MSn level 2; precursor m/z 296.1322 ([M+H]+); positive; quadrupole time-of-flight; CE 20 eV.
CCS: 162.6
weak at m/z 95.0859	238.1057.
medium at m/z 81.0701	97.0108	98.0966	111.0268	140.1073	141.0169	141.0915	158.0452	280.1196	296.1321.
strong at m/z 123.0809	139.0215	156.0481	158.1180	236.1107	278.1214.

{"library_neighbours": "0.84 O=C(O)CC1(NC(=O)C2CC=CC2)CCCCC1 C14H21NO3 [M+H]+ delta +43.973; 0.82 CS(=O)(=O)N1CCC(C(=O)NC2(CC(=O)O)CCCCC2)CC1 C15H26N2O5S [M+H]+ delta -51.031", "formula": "C15H21NO3S", "fragments": "278.1214 C15H20NO2S+; 158.1180 C8H16NO2+; 156.0481 C7H10NOS+; 139.0215 C7H7OS+; 123.0809 C8H11O+", "neutral_losses": "H2O (water) to 278.1214", "rdbe": "6", "groups": "carboxylic acid; amide; thiophene", "name": "2-{1-[3-(thiophen-3-yl)propanamido]cyclohexyl}acetic acid", "smiles": "O=C(O)CC1(NC(=O)CCc2ccsc2)CCCCC1"}
